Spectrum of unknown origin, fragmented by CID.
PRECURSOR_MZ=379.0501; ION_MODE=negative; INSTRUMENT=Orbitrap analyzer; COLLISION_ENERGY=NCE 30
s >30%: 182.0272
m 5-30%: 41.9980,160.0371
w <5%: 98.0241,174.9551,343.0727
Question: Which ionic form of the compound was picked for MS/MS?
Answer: [M+Cl]-
Question: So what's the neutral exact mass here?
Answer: 344.0806
Question: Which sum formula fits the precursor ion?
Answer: C15H15ClF3N2O2S-
Question: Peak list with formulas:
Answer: 343.0727 C15H14F3N2O2S-; 182.0272 C8H8NO2S-; 41.9980 CNO-
Question: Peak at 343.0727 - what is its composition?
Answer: C15H14F3N2O2S-
Question: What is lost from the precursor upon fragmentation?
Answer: ClH (hydrogen chloride) to 343.0727
Question: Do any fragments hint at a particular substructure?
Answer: 41.9980 = cyanate
Question: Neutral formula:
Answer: C15H15F3N2O2S
Question: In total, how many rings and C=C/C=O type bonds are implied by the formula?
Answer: 8
Question: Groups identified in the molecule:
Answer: alcohol; urea; benzene ring; thiophene; trifluoromethyl
Question: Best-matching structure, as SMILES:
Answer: CC(O)(CNC(=O)Nc1cccc(C(F)(F)F)c1)c1cccs1
